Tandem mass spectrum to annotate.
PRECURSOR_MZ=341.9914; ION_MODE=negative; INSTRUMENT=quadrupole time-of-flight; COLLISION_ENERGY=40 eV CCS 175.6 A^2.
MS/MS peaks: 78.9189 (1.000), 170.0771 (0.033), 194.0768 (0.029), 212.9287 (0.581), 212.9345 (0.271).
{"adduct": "[M-H]-", "neutral_mass": "342.9990", "fragments": "170.0771 C7H12N3S-; 78.9189 Br-", "diagnostic_ions": "78.9189 = bromide", "formula": "C12H14BrN3O2S", "smiles": "CCC(CC)c1nnc(NC(=O)c2ccc(Br)o2)s1"}
